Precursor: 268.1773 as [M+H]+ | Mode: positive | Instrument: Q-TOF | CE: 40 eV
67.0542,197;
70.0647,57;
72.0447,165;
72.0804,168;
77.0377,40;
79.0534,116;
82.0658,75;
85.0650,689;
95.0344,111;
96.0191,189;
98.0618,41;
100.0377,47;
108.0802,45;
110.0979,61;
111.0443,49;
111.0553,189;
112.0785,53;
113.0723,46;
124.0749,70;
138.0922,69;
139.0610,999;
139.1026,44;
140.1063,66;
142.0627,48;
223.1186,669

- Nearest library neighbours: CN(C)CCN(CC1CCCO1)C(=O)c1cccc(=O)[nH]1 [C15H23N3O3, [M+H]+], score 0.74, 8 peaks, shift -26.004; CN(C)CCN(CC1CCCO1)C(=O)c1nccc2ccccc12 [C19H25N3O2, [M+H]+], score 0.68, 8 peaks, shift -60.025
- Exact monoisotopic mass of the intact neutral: 267.1695
- Neutral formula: C12H21N5O2
- Candidate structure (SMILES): CN(C)CCN(CC1CCCO1)C(=O)c1c[nH]nn1
